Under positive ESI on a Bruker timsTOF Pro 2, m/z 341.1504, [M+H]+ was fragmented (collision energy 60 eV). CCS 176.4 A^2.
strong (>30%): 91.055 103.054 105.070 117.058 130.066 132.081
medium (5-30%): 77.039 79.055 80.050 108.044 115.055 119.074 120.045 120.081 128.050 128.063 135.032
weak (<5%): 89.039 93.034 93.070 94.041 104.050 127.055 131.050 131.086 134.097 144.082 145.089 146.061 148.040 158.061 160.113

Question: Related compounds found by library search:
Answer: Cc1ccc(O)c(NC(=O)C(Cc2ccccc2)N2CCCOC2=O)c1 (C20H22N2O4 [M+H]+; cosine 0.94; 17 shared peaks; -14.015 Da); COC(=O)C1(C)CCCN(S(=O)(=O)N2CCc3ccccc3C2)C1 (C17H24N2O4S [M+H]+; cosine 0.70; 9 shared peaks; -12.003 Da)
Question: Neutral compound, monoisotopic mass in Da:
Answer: 340.1423
Question: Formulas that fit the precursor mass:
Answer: C12H26ClN4O3P (+0.1 ppm), C14H23F3N2O2S (-0.3 ppm), C19H20N2O4 (+2.4 ppm), C11H24N4O6S (+4.3 ppm), C12H17FN8O3 (+6.9 ppm); 62 CHNOPSFCl formulas within 10 ppm
Question: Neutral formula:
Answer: C19H20N2O4
Question: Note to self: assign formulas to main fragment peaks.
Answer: 132.081 C9H10N+; 130.066 C9H8N+; 128.063 C10H8+; 117.058 C8H7N+; 115.055 C9H7+; 105.070 C8H9+; 103.054 C8H7+; 91.055 C7H7+
Question: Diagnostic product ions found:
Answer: 91.055 = benzyl/tropylium; 77.039 = phenyl
Question: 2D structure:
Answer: c1(O)ccccc1NC(=O)C(Cc1ccccc1)N1CCCOC1=O
